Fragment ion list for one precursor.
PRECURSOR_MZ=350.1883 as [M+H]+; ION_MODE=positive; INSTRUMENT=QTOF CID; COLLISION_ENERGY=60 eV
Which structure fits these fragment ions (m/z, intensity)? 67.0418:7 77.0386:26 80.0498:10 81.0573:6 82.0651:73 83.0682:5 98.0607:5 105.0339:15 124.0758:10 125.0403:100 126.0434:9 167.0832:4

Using [M+H]+, the arithmetic 350.1883 - 1.0073 gives 349.1810 Da for M.
Accurate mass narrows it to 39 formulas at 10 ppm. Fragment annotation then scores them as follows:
C19H28NO3P +1.0 ppm, 98%
C18H24FN3O3 +2.4 ppm, 98%
C18H27N3O2S -3.9 ppm, 98%
C21H23N3O2 +5.7 ppm, 98%
C11H21F2N9O2 +6.9 ppm, 98%
Fragment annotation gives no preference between C18H24FN3O3 and C21H23N3O2; C18H24FN3O3 is the formula (+2.4 ppm, RDBE 8).
Explaining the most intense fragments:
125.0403 C7H6FO+, loss of C11H19N3O2
124.0758 C7H10NO+, loss of C11H15FN2O2
105.0339 C7H5O+, loss of C11H20FN3O2
98.0607 C5H8NO+, loss of C13H17FN2O2
82.0651 C5H8N+, loss of C13H17FN2O3
81.0573 C5H7N+, loss of C13H18FN2O3
80.0498 C5H6N+, loss of C13H19FN2O3
77.0386 C6H5+, loss of C12H20FN3O3; phenyl
67.0418 C4H5N+, loss of C14H20FN2O3
Compound: Cc1noc(C)c1C(C)NC(=O)NCc1ccc(OC(C)C)c(F)c1; Formula: C18H24FN3O3
Any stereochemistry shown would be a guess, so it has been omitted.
